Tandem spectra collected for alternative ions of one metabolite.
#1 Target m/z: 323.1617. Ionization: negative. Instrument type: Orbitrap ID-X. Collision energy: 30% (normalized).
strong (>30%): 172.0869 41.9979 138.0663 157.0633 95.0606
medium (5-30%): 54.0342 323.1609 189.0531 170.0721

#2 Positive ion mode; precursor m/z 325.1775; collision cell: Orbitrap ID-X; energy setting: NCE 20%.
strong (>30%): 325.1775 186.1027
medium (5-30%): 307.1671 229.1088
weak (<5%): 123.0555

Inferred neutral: 324.1690 from 323.1617 as [M-H]-; 324.1702 from 325.1775 as [M+H]+
formula	C17H20N6O
fragments	from the [M+H]+ precursor, 307.1671 C17H19N6+, 229.1088 C12H13N4O+, 186.1027 C11H12N3+
smiles	Cc1cc(C(=O)NCCc2nnc(-c3ccccc3)n2C)n(C)n1
